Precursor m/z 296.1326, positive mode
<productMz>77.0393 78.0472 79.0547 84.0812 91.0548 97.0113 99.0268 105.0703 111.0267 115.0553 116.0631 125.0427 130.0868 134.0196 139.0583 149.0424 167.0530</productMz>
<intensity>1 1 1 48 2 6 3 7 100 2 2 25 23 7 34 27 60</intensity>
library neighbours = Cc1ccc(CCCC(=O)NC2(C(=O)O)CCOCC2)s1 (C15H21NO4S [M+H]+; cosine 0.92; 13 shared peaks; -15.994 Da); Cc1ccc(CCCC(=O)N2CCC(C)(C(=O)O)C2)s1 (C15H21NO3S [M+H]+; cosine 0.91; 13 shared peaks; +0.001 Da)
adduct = [M+H]+
formula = C15H21NO3S
fragments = 167.0530 C9H11OS+; 149.0424 C9H9S+; 139.0583 C8H11S+; 111.0267 C6H7S+; 84.0812 C5H10N+
diagnostic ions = 84.0812 = tetrahydropyridinium (piperidine type)
groups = carboxylic acid; amide; piperidine; thiophene
smiles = Cc1ccc(CCCC(=O)N2CCCCC2C(=O)O)s1
instrument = Bruker timsTOF Pro 2
collision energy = 40 eV
ccs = 164.6
